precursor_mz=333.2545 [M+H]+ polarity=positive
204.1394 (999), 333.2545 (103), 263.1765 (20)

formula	C20H32N2O2
precursor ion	C20H33N2O2+
groups	amide, aniline nitrogen, benzene ring
smiles	Cc1c(NC(C)C(C)C)cccc1C(=O)NC(C)C1CCCOC1
instrument	Bruker timsTOF Pro 2
collision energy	20 eV
ccs	189.3
